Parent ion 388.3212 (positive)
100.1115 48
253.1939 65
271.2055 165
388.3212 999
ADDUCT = [M+H]+
FORMULA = C25H41NO2
PRECURSOR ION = C25H42NO2+
FRAGMENTS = 271.2055 C19H27O+, 253.1939 C19H25+, 100.1115 C6H14N+
CLASS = Steroids and steroid derivatives / Androstane steroids
GROUPS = ketone, tertiary amine, steroid-type tetracycle
SMILES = CCN(CC)CCOC1CCC2(C)C(=CCC3C4CCC(=O)C4(C)CCC32)C1
INSTRUMENT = Orbitrap ID-X
COLLISION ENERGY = 20% (normalized)
